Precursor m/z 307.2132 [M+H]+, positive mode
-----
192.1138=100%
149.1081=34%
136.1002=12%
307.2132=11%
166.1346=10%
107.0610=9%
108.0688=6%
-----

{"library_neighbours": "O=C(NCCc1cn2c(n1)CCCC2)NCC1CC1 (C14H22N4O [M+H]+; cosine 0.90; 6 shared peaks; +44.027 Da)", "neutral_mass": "306.2056", "formula": "C16H26N4O2", "fragments": "192.1138 C10H14N3O+; 149.1081 C9H13N2+; 136.1002 C8H12N2+", "rdbe": "6", "groups": "methoxy, urea, imidazole", "smiles": "COC1(CNC(=O)NCCc2cn3c(n2)CCCC3)CCC1", "instrument": "Bruker timsTOF Pro 2", "collision_energy": "20/40/60 eV combined", "ccs": "178.9"}
